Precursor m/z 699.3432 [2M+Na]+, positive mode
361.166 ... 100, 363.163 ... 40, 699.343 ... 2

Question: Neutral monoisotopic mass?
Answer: 338.1761
Question: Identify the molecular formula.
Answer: C18H27ClN2O2
Question: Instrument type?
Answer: Bruker timsTOF Pro 2
Question: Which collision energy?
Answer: stepped 20/40/60 eV
Question: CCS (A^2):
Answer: 262.6
